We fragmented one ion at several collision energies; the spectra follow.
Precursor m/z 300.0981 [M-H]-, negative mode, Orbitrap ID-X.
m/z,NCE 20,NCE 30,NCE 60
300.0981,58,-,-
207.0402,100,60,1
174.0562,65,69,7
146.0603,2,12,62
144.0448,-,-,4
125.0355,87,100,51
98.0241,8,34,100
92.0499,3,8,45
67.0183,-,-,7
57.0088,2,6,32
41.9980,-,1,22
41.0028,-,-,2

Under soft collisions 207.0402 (C9H7N2O4-) leads; under hard collisions 98.0241 (C4H4NO2-) leads.
{"fragments": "207.0402 C9H7N2O4-; 174.0562 C10H8NO2-; 146.0603 C9H8NO-; 125.0355 C5H5N2O2-; 98.0241 C4H4NO2-; 92.0499 C6H6N-; 57.0088 CHN2O-; 41.9980 CNO-", "formula": "C15H15N3O4", "smiles": "O=C(CCC(=O)Nc1ccccc1)NNC(=O)c1ccco1"}
